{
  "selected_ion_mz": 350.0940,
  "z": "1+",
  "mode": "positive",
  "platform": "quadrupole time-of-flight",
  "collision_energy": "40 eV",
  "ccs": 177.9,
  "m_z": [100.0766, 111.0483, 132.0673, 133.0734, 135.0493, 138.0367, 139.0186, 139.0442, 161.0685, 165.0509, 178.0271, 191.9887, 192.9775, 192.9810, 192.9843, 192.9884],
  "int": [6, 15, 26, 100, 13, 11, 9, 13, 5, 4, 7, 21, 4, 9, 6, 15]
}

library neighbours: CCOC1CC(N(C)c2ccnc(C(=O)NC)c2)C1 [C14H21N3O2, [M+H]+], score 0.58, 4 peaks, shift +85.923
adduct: [M+Na]+
neutral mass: 327.1053
formula: C14H18FN3O3S
precursor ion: C14H18FN3NaO3S+
fragments: 191.9887 C7H4FNNaOS+, 133.0734 C6H10N2Na+
groups: methoxy; aniline nitrogen; sulfonamide; benzene ring; imidazole; aryl fluoride
smiles: COc1cc(F)ccc1N(C)S(=O)(=O)c1cn(C(C)C)cn1
